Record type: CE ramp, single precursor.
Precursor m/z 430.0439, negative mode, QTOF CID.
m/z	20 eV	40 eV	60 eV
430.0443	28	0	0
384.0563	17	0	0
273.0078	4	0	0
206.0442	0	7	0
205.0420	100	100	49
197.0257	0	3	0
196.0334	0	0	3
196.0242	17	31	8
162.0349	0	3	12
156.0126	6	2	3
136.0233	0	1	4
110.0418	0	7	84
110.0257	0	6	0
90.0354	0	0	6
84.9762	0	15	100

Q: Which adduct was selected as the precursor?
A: [M-H]-
Q: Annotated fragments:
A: 384.0563 C19H12ClFN3O3-; 196.0242 C9H7FNOS-; 110.0418 C6H5FN-
Q: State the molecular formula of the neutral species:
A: C20H15ClFN3O3S
Q: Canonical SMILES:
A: O=C(Nc1cccc(F)c1)C1CSCN1C(=O)c1cc(-c2cccc(Cl)c2)no1
